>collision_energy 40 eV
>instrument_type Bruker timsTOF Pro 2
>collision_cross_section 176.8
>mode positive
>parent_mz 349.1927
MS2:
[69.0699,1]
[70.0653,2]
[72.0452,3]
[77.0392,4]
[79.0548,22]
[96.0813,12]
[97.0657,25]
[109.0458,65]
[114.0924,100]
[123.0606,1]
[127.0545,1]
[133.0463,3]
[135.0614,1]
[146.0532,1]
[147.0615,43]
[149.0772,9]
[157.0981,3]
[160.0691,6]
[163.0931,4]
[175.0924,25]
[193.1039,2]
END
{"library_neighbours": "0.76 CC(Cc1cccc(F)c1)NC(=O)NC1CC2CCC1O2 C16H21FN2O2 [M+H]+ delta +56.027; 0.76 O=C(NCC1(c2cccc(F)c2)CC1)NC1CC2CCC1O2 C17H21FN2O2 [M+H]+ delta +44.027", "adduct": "[M+H]+", "formula": "C19H25FN2O3", "diagnostic_ions": "109.0458 = fluorobenzyl", "groups": "urea, benzene ring, aryl fluoride", "smiles": "O=C(NC1CC2CCC1O2)NC1(Cc2ccc(F)cc2)CCOCC1"}
